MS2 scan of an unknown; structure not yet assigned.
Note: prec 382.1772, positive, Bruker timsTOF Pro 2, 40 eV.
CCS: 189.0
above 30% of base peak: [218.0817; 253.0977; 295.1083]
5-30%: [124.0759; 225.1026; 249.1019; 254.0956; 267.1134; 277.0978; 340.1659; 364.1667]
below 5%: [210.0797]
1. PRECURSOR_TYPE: [M+H]+
2. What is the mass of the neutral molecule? 381.1689
3. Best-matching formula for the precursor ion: C21H24N3O4+
4. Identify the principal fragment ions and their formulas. 295.1083 C17H15N2O3+, 267.1134 C16H15N2O2+, 253.0977 C15H13N2O2+, 225.1026 C14H13N2O+, 218.0817 C12H12NO3+
5. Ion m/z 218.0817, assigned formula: C12H12NO3+
6. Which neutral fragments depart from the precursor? C4H9NO (morpholine) to 295.1083
7. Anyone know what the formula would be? C21H23N3O4
8. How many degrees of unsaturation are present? 12
9. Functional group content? amide; benzene ring; morpholine
10. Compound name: N-(3-acetamido-2-methylphenyl)-4-(morpholine-4-carbonyl)benzamide
11. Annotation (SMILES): CC(=O)Nc1cccc(NC(=O)c2ccc(C(=O)N3CCOCC3)cc2)c1C
